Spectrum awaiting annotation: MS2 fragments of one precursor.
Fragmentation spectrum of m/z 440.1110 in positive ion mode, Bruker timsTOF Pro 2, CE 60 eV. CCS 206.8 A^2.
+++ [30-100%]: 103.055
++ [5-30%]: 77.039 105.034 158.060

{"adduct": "[M+H]+", "formula": "C22H21N3O3S2", "smiles": "COCCn1c(SCc2ncc(-c3ccccc3)o2)nc2sc3c(c2c1=O)CCC3"}
